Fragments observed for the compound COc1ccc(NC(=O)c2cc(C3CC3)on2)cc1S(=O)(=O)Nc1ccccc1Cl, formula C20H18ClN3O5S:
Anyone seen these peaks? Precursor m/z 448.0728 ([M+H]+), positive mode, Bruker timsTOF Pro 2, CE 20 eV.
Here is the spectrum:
69.034	2
120.045	4
127.019	3
136.040	8
148.040	3
187.051	2
189.973	4
215.045	3
229.098	4
241.098	9
257.093	100
273.089	2
321.054	13
448.073	6
